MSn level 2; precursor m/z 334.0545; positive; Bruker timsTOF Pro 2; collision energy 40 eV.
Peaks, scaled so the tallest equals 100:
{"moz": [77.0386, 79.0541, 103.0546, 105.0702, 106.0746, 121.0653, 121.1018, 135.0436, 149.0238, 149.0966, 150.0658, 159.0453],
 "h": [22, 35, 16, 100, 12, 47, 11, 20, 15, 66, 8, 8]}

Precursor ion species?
[M+Na]+
Formula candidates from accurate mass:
C14H17NO3S2 (+0.9 ppm), C11H15F2NO5S (+4.4 ppm), C15H5N9 (-4.9 ppm), C9H17F4NO2S2 (+5.1 ppm), C12H14N3O5P (-5.9 ppm); 56 CHNOPSFCl formulas within 10 ppm
Proposed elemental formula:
C14H17NO3S2
Neutral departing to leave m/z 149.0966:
C4H4NNaO2S2
Is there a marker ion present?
77.0386 = phenyl
Rings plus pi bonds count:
7
Structure, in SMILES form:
S(=O)(=O)(NCc1ccc(C)cc1OCC)c1ccsc1
Which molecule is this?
N-[(2-ethoxy-4-methylphenyl)methyl]thiophene-3-sulfonamide
